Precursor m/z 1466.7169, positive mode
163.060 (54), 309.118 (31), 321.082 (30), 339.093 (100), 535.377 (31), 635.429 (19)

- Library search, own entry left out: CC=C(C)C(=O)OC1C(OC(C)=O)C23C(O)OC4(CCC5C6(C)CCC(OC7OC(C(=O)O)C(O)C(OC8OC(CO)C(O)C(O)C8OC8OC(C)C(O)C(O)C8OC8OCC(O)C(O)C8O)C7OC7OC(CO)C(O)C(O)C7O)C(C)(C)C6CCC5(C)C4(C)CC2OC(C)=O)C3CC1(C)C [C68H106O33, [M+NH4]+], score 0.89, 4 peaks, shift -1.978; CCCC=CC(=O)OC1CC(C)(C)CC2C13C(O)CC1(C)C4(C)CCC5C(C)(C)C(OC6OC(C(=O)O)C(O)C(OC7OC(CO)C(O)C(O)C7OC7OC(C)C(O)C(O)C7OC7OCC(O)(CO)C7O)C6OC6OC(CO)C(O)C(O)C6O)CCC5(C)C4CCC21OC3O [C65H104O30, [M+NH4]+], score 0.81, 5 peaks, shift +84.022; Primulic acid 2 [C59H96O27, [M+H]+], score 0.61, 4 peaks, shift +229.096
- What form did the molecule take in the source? [M+NH4]+
- Predicted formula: C69H108O32
- Identify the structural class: Terpene glycosides
- Pathway, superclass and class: Terpenoids / Triterpenoids
- Predicted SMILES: CC=C(C)C(=O)OC1C(OC(=O)C(C)=CC)C23C(O)CC4(C)C5(C)CCC6C(C)(C)C(OC7OC(C(=O)O)C(O)C(OC8OC(CO)C(O)C(O)C8OC8OC(C)C(O)C(O)C8OC8OCC(O)C(O)C8O)C7OC7OC(CO)C(O)C(O)C7O)CCC6(C)C5CCC4(OC2O)C3CC1(C)C
- What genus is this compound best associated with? Maesa
- Instrument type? Orbitrap ID-X
- CE: NCE 15
